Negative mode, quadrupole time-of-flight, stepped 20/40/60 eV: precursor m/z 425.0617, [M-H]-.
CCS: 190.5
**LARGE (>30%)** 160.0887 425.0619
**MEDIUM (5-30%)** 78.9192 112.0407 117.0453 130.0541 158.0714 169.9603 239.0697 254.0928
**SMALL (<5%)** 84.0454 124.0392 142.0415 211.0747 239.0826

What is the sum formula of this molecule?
C20H19BrN4O2
Which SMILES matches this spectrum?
CN(Cc1nc2ccccc2[nH]1)C(=O)C1CC(=O)N(c2cccc(Br)c2)C1
